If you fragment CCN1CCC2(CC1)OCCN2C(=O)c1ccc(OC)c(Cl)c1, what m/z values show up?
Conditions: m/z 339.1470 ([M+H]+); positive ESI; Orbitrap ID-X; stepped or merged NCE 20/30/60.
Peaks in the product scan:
+++ [>30%]: 212.047 [C10H11ClNO2+] 169.005 [C8H6ClO2+]
++ [5-30%]: 339.147 [C17H24ClN2O3+] 58.065 [C3H8N+]
+ [<5%]: 168.021 [C8H7ClNO+] 282.089 [C14H17ClNO3+] 159.021
